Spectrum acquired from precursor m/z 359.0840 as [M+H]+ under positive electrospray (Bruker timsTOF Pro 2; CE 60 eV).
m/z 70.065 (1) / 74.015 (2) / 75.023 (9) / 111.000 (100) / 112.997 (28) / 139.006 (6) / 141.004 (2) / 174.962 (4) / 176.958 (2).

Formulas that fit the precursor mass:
C23H15ClO2 (+1.9 ppm), C15H19ClN2O4S (+3.7 ppm), C21H11FN2O3 (+3.8 ppm), C9H19F4N2O4PS (+7.8 ppm); 134 CHNOPSFCl formulas within 10 ppm
Determine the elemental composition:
C15H19ClN2O4S
Which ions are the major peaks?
174.962 C6H4ClO2S+, 111.000 C6H4Cl+, 75.023 C6H3+
Annotation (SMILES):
c1cc(Cl)ccc1S(=O)(=O)N1CCCC1C(=O)N1CCOCC1
